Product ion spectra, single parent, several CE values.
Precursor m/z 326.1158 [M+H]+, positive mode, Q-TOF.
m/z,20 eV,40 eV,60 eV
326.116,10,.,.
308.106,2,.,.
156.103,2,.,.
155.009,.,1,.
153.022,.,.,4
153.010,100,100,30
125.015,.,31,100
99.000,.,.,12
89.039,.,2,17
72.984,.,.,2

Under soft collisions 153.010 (C8H6ClO+) leads; under hard collisions 125.015 (C7H6Cl+) leads.
Fragments: 153.010 C8H6ClO+; 125.015 C7H6Cl+; 89.039 C7H5+
Formula: C16H20ClNO4
Smiles: Cc1cc(C(=O)NCC2(CC(=O)O)CCOCC2)ccc1Cl
Name: 2-(4-{[(4-chloro-3-methylphenyl)formamido]methyl}oxan-4-yl)acetic acid
